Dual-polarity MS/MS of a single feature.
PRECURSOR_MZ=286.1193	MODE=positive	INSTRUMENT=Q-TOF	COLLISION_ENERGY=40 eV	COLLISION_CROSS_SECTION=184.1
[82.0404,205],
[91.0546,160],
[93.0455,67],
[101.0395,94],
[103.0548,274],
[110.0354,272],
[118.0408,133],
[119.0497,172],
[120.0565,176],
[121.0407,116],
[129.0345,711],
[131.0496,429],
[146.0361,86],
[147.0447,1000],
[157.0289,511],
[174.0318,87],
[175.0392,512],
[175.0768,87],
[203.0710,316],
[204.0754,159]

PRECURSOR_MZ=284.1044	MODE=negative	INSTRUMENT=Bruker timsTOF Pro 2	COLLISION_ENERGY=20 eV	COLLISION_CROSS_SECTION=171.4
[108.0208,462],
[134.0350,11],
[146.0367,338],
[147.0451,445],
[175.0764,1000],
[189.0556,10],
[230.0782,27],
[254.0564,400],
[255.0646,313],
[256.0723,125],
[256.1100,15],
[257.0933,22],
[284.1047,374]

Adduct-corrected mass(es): 285.1120 from 286.1193 as [M+H]+, 285.1117 from 284.1044 as [M-H]-.
FORMULA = C15H15N3O3
FRAGMENTS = from the [M+H]+ precursor, 175.0392 C10H7O3+; 157.0289 C10H5O2+; 147.0447 C9H7O2+; 131.0496 C9H7O+; 129.0345 C9H5O+
SMILES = CCOc1cccc2c1OCC(C(=O)Nc1cn[nH]c1)=C2
